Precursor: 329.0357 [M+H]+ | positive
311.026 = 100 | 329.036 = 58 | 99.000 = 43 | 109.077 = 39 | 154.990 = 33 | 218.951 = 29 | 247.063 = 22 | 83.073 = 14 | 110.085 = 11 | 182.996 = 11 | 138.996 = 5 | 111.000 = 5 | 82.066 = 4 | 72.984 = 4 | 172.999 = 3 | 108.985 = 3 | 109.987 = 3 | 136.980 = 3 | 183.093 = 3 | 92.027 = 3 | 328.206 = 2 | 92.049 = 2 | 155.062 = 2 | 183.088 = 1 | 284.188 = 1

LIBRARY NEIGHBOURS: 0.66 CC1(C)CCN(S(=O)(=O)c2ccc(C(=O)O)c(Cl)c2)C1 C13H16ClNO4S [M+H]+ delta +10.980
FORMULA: C13H13ClN2O4S
FRAGMENTS: 311.026 C13H12ClN2O3S+; 154.990 C7H4ClO2+; 109.077 C6H9N2+
RDBE: 8
GROUPS: carboxylic acid, nitrile, sulfonamide, benzene ring, piperidine, aryl chloride
SMILES: N#CC1CCN(S(=O)(=O)c2ccc(C(=O)O)c(Cl)c2)CC1
INSTRUMENT: Bruker timsTOF Pro 2
COLLISION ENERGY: stepped 20/40/60 eV
CCS: 173.7
